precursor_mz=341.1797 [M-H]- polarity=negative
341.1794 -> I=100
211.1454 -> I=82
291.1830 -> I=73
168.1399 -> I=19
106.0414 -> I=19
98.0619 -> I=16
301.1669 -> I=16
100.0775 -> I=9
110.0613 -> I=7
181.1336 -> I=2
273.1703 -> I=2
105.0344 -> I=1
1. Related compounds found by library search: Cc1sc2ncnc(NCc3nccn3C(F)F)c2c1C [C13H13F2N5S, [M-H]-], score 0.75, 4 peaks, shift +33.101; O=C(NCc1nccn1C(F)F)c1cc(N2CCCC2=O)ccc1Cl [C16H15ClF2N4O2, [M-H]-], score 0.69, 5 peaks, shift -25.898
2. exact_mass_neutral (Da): 342.1867
3. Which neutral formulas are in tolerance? C16H24F2N4O2 (+0.7 ppm), C13H25F3N4O3 (-2.6 ppm), C15H32Cl2N2O2 (+8.5 ppm), C15H26N4O5 (-9.8 ppm); 41 CHNOPSFCl formulas within 10 ppm
4. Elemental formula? C16H24F2N4O2
5. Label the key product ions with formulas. 291.1830 C15H23N4O2-; 211.1454 C11H19N2O2-; 168.1399 C10H18NO-
6. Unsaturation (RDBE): 6
7. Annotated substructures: amide; piperidine; imidazole
8. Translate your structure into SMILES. CC(C)(C)C(=O)N1CCCC(C(=O)NCc2nccn2C(F)F)C1
9. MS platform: Bruker timsTOF Pro 2
10. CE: 20/40/60 eV combined
11. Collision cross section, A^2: 181.0
